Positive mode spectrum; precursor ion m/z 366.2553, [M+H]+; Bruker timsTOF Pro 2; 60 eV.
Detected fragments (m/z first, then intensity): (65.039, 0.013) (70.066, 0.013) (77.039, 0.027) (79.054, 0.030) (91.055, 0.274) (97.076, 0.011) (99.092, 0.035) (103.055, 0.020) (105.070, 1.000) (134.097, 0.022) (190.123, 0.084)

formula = C23H31N3O
name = N-[3-(4-benzylpiperazin-1-yl)propyl]-2-(2-methylphenyl)acetamide
smiles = Cc1ccccc1CC(=O)NCCCN1CCN(Cc2ccccc2)CC1
